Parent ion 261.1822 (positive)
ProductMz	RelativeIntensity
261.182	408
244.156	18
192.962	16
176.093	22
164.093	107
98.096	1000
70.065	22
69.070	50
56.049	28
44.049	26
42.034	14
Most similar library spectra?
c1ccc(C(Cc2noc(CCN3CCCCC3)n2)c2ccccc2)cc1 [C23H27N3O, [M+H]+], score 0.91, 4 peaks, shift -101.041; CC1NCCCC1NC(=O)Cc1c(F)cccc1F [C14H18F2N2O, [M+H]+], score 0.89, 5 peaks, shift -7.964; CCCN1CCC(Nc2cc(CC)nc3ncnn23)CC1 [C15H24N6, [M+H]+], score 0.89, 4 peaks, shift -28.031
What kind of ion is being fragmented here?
[M+H]+
Which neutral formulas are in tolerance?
C13H20N6 (-0.1 ppm), C15H23F3 (-1.0 ppm), C10H21FN6O (-4.5 ppm)
Best-fit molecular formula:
C13H20N6
Compound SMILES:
CN(CC1CCNCC1)c1ncnc2c1cnn2C
Instrument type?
Orbitrap ID-X
CE:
stepped or merged NCE 20/30/60
